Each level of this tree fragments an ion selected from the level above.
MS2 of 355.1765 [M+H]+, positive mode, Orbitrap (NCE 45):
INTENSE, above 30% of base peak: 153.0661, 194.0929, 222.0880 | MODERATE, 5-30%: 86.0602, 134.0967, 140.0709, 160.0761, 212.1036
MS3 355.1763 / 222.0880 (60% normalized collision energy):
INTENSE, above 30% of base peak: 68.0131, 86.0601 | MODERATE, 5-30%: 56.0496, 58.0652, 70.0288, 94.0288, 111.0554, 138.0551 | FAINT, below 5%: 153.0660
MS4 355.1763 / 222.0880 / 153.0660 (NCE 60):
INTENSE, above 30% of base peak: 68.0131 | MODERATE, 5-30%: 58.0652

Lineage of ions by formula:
C19H23N4O3+, minus C9H11N gives C10H12N3O3+
- Deduce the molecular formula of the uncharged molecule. C19H22N4O3
- Which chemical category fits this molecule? Organoheterocyclic compounds / Indoles and derivatives
- Structure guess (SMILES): CC1Cc2ccccc2N1C(=O)Cc1nc(=O)cc(N2CCOCC2)[nH]1
